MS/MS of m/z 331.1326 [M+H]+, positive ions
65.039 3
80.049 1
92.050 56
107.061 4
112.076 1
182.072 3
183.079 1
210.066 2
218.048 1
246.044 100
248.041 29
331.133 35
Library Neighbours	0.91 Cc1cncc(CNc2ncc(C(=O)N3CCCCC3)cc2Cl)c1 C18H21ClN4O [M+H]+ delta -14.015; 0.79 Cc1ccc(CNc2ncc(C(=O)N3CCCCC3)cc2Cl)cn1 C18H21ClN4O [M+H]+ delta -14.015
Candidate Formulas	C17H19ClN4O (+1.8 ppm), C16H19N4O2P (+2.3 ppm), C16H23ClO5 (+5.8 ppm), C13H25Cl2FN2O2 (-7.2 ppm), C11H26N2O5S2 (-9.1 ppm); 64 CHNOPSFCl formulas within 10 ppm
Formula	C17H19ClN4O
Precursor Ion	C17H20ClN4O+
Fragments	246.044 C12H9ClN3O+; 182.072 C11H8N3+; 107.061 C6H7N2+; 92.050 C6H6N+; 65.039 C5H5+
Smiles	O=C(c1cnc(NCc2cccnc2)c(Cl)c1)N1CCCCC1
Instrument	Bruker timsTOF Pro 2
Collision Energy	20/40/60 eV combined
Ccs	190.1
